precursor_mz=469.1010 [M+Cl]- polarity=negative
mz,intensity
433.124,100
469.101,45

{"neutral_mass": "434.1312", "formula": "C21H23FN2O5S", "fragments": "433.124 C21H22FN2O5S-", "smiles": "CCOC(=O)c1cccc(S(=O)(=O)N2CCC(C(=O)Nc3ccc(F)cc3)CC2)c1", "instrument": "Orbitrap ID-X", "collision_energy": "NCE 15"}
